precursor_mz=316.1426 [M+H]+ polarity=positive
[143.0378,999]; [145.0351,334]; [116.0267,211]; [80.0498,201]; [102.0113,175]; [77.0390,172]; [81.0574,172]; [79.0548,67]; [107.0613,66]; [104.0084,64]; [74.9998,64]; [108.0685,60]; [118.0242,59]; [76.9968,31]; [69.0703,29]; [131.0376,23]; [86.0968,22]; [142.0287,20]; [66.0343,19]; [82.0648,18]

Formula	C14H22ClN3O3
Groups	ester; amide; methoxy; pyrazole; aryl chloride
Smiles	COC(=O)C(NC(=O)Cn1nc(C)c(Cl)c1C)C(C)(C)C
Instrument	Bruker timsTOF Pro 2
Collision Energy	60 eV
Ccs	176.6
